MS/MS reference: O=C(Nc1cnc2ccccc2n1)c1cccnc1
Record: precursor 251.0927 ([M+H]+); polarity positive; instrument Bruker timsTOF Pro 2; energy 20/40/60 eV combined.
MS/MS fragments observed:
78.034 13 C5H4N+
80.050 19 C5H6N+
102.035 17
106.029 15 C6H4NO+
129.046 29 C8H5N2+
172.052 12 C9H6N3O+
208.088 8
251.094 100 C14H11N4O+
CCS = 157.8
